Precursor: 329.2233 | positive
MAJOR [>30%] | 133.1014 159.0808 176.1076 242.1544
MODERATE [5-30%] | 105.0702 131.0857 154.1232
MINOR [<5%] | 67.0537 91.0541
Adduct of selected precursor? [M+H]+. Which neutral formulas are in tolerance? C17H29FN2O3 (-0.6 ppm), C20H28N2O2 (+2.9 ppm), C17H29F5 (-8.9 ppm), C25H28 (-9.4 ppm); 19 CHNOPSFCl formulas within 10 ppm. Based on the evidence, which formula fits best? C20H28N2O2. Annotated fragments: 242.1544 C16H20NO+; 176.1076 C11H14NO+; 159.0808 C11H11O+; 133.1014 C10H13+; 131.0857 C10H11+. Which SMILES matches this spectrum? Cc1ccc(C(=O)NC2CCCC2N2CCC(O)C2)c2c1CCC2. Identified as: N-[(1R,2S)-2-(3-hydroxypyrrolidin-1-yl)cyclopentyl]-7-methyl-2,3-dihydro-1H-indene-4-carboxamide. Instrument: Bruker timsTOF Pro 2. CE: 40 eV. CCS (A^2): 185.7.
